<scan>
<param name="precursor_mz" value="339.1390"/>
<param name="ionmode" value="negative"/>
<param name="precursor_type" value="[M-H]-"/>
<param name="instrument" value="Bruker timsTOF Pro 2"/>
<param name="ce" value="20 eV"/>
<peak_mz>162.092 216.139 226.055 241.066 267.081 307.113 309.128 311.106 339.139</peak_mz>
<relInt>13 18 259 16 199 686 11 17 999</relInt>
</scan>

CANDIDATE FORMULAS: C16H24N2O4S (+1.8 ppm), C19H21ClN4 (+2.4 ppm), C19H20F4O (+3.7 ppm); 58 CHNOPSFCl formulas within 10 ppm
FORMULA: C16H24N2O4S
PRECURSOR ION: C16H23N2O4S-
SMILES: CCN(C)C(=O)c1cccc(S(=O)(=O)NC2CCC2COC)c1
NAME: N-ethyl-3-{[(1R,2S)-2-(methoxymethyl)cyclobutyl]sulfamoyl}-N-methylbenzamide
